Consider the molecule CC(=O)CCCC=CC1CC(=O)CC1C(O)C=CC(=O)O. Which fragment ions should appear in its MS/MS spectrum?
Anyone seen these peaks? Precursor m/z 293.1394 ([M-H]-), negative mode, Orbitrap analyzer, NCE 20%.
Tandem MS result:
Tall (30-100%): 101.0241 [C4H5O3-]
Medium (5-30%): 293.1381 [C16H21O5-]	231.1382 [C15H19O2-]	193.1227 [C12H17O2-]	57.0342 [C3H5O-]
Short (0-5%): 249.1477 [C15H21O3-]	161.0981	121.0655 [C8H9O-]	99.0084 [C4H3O3-]
